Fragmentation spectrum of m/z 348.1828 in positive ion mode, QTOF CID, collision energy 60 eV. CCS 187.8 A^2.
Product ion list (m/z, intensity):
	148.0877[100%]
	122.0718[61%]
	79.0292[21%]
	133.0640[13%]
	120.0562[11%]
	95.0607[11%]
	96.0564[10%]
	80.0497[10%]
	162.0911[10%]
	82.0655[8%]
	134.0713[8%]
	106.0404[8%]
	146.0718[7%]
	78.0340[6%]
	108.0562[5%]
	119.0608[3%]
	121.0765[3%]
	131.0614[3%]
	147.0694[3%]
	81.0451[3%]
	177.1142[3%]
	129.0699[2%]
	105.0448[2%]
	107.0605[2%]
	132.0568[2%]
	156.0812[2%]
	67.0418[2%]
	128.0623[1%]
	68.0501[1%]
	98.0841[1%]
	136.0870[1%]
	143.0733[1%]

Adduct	[M+H]+
Neutral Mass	347.1746
Formula	C20H21N5O
Rdbe	13
Groups	amide, tertiary amine, aniline nitrogen, benzene ring, piperazine, pyrimidine
Smiles	O=C(CN1CCN(c2ncccn2)CC1)Nc1cccc2ccccc12
